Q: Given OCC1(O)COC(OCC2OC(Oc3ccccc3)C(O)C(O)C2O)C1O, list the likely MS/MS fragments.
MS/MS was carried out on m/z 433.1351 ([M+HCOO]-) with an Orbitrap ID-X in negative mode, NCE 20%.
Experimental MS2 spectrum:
ProductMz: 59.0137,71.0137,89.0243,99.0087,101.0244,113.0245,125.0244,131.0349,149.0456,191.0560,233.0661,293.0868,387.1281
height: 0.045,0.049,0.142,0.024,0.036,0.022,0.105,0.045,0.088,0.054,0.139,1.000,0.250
ion: C2H3O2-,C3H3O2-,C3H5O3-,C4H3O3-,C4H5O3-,C5H5O3-,C6H5O3-,C5H7O4-,C5H9O5-,C7H11O6-,C9H13O7-,C11H17O9-,C17H23O10-
